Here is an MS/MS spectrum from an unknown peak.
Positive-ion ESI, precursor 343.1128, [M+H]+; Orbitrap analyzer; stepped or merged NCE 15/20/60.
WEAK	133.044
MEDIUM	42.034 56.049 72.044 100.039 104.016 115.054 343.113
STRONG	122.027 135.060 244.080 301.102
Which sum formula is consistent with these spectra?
C15H19FN2O4S
Which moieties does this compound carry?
amide; benzene ring; aryl fluoride
Q: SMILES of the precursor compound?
CC(=O)NCC(=O)N1CCC(c2ccccc2F)S(=O)(=O)CC1
